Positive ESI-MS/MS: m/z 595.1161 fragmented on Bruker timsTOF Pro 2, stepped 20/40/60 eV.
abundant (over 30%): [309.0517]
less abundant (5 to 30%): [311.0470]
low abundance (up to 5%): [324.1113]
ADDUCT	[2M+Na]+
NEUTRAL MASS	286.0621
FORMULA	C14H11ClN4O
PRECURSOR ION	C28H22Cl2N8NaO2+
